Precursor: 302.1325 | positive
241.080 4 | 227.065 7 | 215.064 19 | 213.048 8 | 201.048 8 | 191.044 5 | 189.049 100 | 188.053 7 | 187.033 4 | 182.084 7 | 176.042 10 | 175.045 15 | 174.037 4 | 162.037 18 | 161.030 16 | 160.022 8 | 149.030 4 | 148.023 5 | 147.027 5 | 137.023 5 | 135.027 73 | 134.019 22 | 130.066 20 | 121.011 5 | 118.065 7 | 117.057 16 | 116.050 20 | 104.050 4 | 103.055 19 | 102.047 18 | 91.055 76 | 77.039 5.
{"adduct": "[M+H]+", "formula": "C16H19N3OS", "fragments": "215.064 C12H11N2S+, 189.049 C10H9N2S+, 162.037 C9H8NS+", "diagnostic_ions": "77.039 = phenyl", "smiles": "c1cccc(-c2cnc(N3CCC(C(=O)NC)CC3)s2)c1", "instrument": "Bruker timsTOF Pro 2", "collision_energy": "60 eV", "ccs": "173.0"}
